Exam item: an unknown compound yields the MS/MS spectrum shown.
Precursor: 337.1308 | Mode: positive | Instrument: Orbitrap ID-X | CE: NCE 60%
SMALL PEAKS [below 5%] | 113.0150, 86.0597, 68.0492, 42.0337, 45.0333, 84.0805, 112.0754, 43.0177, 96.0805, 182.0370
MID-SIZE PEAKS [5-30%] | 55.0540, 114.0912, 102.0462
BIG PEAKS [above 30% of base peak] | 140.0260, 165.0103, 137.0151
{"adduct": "[M+H]+", "formula": "C17H21ClN2O3", "groups": "amide; benzene ring; morpholine; aryl chloride", "smiles": "CC(=O)NC(CC(=O)N1CCOCC12CC2)c1ccc(Cl)cc1"}
